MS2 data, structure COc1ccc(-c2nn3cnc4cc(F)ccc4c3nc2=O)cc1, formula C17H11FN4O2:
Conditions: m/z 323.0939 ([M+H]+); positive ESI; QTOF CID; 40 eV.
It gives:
LARGE, 30-100%	134.061 147.036 190.041
MEDIUM, 5-30%	77.039 [C6H5+] 92.026 107.050 [C7H7O+]
SMALL, 0-5%	119.038 120.025 135.055
CCS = 169.1
